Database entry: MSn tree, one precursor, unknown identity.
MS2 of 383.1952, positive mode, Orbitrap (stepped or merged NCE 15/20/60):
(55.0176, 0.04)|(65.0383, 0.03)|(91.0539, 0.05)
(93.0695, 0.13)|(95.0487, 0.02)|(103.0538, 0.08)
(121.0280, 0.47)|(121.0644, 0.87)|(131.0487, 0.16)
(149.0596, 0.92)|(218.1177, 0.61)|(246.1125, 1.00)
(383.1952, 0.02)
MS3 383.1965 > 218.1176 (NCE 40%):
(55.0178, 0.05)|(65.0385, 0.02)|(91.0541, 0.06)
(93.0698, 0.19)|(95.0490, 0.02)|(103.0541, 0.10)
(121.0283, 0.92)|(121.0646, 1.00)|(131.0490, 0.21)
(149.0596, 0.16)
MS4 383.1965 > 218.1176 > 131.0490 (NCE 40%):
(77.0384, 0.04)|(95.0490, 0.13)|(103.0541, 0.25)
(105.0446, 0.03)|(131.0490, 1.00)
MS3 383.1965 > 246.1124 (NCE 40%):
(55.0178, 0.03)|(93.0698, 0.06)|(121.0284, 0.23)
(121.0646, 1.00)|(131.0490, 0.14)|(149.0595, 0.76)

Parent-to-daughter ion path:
C22H27N2O4+ -(C9H11NO2)-> C13H16NO2+ -(C4H9NO)-> C9H7O+
C22H27N2O4+ -(C8H11NO)-> C14H16NO3+
adduct: [M+H]+
formula: C22H26N2O4
smiles: CCOc1ccccc1C(=O)N1CCCC1C(=O)NCCc1ccc(O)cc1
